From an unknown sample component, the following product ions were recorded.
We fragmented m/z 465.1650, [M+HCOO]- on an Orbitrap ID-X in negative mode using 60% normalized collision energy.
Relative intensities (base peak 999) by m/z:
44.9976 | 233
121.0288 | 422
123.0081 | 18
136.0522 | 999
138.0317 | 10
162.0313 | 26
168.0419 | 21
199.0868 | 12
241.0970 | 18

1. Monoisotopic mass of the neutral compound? 420.1685
2. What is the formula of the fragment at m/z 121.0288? C7H5O2-
3. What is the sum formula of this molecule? C24H24N2O5
4. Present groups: amide, methoxy, benzene ring, furan
5. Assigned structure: C(=O)(Cc1ccc(OC)c(OC)c1)Nc1ccc2c(c1)CN(C(=O)c1ccco1)CC2
